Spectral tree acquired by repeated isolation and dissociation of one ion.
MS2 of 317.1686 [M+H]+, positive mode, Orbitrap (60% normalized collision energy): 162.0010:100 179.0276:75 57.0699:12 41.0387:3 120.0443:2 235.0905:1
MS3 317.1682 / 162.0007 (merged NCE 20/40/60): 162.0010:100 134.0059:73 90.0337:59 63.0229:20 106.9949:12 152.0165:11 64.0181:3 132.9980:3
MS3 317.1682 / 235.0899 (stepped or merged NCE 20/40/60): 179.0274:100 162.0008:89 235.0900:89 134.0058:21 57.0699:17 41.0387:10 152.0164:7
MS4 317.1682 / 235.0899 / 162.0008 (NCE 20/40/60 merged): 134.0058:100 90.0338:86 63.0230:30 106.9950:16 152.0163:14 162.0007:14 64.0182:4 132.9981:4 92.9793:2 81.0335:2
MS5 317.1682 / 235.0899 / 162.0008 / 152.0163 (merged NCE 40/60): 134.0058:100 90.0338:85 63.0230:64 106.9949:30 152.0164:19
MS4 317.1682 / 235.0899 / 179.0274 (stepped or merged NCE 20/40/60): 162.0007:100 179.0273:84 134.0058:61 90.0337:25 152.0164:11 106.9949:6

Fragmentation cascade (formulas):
C18H25N2OS+, minus C10H21N gives C8H4NOS+
C18H25N2OS+, minus C6H10 gives C12H15N2OS+, minus C4H11N gives C8H4NOS+
C18H25N2OS+, minus C6H10 gives C12H15N2OS+, minus C4H8 gives C8H7N2OS+
FORMULA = C18H24N2OS
SMILES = CCCCSc1nc2ccccc2c(=O)n1C1CCCCC1
